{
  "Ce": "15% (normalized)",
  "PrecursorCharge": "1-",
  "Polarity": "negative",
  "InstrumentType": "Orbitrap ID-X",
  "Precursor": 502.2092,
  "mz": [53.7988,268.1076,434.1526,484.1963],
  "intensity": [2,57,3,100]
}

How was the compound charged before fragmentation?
[M-H]-
Formula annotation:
C27H29N5O5
Which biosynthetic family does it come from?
Alkaloids > Anthranilic acid alkaloids > Quinazoline alkaloids
Functional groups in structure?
lactam, alcohol, secondary amine, benzene ring, pyrimidine
Compound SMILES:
CC1(C)NC2N(C1=O)c1ccccc1C2(O)CC1C(=O)NC(O)(C(C)C)c2nc3ccccc3c(=O)n21
So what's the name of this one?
Scequinadoline I
Taxa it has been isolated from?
Pseudallescheria boydii
